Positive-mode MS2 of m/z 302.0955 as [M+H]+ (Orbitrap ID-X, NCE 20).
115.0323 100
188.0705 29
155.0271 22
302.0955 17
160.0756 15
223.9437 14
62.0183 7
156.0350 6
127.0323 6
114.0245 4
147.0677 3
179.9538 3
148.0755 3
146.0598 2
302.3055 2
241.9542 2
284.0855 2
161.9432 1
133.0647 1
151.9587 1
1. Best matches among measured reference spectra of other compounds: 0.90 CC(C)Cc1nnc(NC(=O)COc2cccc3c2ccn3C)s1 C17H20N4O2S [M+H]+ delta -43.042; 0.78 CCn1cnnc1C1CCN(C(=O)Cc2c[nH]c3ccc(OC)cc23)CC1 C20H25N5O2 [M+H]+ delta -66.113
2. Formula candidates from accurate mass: C15H15N3O2S (-0.9 ppm), C7H17ClFN7OS (-1.9 ppm), C10H18F2NO5P (-2.8 ppm), C9H18Cl2FN5O (+3.3 ppm), C9H21Cl2N5S (-4.1 ppm); 23 CHNOPSFCl formulas within 5 ppm
3. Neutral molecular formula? C15H15N3O2S
4. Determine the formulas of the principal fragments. 188.0705 C11H10NO2+, 160.0756 C10H10NO+, 156.0350 C6H8N2OS+, 155.0271 C6H7N2OS+, 115.0323 C4H7N2S+
5. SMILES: C(Oc1cccc2c1ccn2C)C(=O)Nc1ncc(C)s1
6. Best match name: 2-[(1-methyl-1H-indol-4-yl)oxy]-N-(5-methyl-1,3-thiazol-2-yl)acetamide
